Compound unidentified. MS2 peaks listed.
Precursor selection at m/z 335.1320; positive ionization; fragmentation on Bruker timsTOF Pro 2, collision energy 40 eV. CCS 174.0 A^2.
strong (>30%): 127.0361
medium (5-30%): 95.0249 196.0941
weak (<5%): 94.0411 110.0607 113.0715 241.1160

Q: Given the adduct [M+H]+, what is the neutral mass? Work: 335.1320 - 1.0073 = 334.1247 Da.
10 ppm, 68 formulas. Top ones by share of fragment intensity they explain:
C11H22N6O2S2 +0.5 ppm, 100%
C11H14N10O3 -0.9 ppm, 100%
C16H16F2N4O2 +1.8 ppm, 100%
C10H18N6O7 +3.1 ppm, 100%
NOTE: C16H16F2N4O2 and C11H14N10O3 tie on coverage -> reporting C16H16F2N4O2 (+1.8 ppm, RDBE 10)
The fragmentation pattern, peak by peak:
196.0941 C11H12F2N+, loss of C5H5N3O2
127.0361 C7H5F2+, loss of C9H12N4O2
Give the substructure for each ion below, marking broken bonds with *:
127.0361 *Cc1ccc(F)cc1F
Assigned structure O=C(NC1CCCN(Cc2ccc(F)cc2F)C1=O)c1cc[nH]n1; molecular formula C16H16F2N4O2.
